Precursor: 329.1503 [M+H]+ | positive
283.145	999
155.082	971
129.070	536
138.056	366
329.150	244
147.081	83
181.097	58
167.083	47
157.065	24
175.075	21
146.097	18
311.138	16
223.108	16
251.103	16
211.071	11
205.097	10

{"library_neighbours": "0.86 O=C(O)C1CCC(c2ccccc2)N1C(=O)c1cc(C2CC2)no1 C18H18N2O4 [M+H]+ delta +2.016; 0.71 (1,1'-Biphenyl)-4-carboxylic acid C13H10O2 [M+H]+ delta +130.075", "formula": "C18H20N2O4", "precursor_ion": "C18H21N2O4+", "fragments": "283.145 C17H19N2O2+; 181.097 C9H13N2O2+; 167.083 C8H11N2O2+; 155.082 C7H11N2O2+; 147.081 C10H11O+; 138.056 C7H8NO2+; 129.070 C10H9+", "neutral_losses": "CH2O2 (formic acid (or H2O + CO)) to 283.145", "smiles": "CC(C)c1cc(C(=O)N2C(C(=O)O)CCC2c2ccccc2)no1", "name": "(5S)-5-phenyl-1-[5-(propan-2-yl)-1,2-oxazole-3-carbonyl]pyrrolidine-2-carboxylic acid", "instrument": "Bruker timsTOF Pro 2", "collision_energy": "20 eV", "ccs": "174.6"}
